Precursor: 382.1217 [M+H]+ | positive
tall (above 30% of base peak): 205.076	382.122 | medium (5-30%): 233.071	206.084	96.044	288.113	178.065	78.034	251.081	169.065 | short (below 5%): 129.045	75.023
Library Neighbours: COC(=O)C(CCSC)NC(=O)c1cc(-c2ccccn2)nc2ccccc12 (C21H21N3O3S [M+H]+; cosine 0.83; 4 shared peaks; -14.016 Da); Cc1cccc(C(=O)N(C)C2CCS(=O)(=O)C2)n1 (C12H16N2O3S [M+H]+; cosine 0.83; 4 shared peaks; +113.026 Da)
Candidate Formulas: C20H19N3O3S (-0.8 ppm), C18H13F2N7O (-1.4 ppm), C21H20NO4P (+3.7 ppm), C17H20FN3O4S (-3.8 ppm); 60 CHNOPSFCl formulas within 5 ppm
Formula: C20H19N3O3S
Rdbe: 13
Class: Organic acids and derivatives > Carboxylic acids and derivatives > Amino acids, peptides, and analogues
Smiles: CSCCC(NC(=O)c1cc(-c2ccccn2)nc2ccccc12)C(=O)O
Instrument: Orbitrap ID-X, MSn scans merged into one pseudo-MS2
Collision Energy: stepped or merged NCE 20/40/45/60
